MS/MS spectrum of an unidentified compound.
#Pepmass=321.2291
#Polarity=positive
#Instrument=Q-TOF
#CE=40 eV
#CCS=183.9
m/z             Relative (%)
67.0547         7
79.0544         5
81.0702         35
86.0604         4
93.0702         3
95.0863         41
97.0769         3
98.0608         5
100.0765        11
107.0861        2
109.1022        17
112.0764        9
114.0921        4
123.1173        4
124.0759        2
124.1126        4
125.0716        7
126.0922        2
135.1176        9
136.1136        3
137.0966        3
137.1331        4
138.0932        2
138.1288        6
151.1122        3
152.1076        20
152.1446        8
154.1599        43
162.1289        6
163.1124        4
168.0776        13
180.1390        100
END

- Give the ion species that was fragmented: [M+H]+
- So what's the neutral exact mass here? 320.2212
- Assign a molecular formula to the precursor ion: C17H29N4O2+
- Major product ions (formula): 180.1390 C11H18NO+, 154.1599 C10H20N+, 95.0863 C7H11+
- m/z 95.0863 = C7H11+
- What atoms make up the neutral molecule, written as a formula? C17H28N4O2
- Top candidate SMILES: Cc1noc(CCCNC(=O)N2CCC3(CCCCC3)CC2)n1
